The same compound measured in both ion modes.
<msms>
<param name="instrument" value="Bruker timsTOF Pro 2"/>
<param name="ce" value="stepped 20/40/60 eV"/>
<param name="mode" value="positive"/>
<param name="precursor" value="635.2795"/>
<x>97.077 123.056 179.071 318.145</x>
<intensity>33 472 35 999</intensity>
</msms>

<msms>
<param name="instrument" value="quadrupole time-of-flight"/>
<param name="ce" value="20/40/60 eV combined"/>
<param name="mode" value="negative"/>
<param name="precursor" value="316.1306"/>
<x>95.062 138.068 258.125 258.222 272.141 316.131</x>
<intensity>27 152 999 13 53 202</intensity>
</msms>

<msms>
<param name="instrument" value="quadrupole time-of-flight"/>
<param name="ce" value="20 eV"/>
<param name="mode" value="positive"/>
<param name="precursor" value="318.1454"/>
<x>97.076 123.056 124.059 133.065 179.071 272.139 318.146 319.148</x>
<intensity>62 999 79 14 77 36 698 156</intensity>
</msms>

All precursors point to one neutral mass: 317.1361 from 635.2795 as [2M+H]+, 317.1379 from 316.1306 as [M-H]-, 317.1381 from 318.1454 as [M+H]+.
Question: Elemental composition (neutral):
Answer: C16H19N3O4
Question: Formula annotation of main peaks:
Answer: from the [M+H]+ precursor, 272.139 C15H18N3O2+, 179.071 C10H11O3+, 123.056 C6H7N2O+, 97.076 C5H9N2+
Question: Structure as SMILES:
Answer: C(=O)(NCCc1ccc(OCC(=O)O)cc1)c1cnn(C)c1C
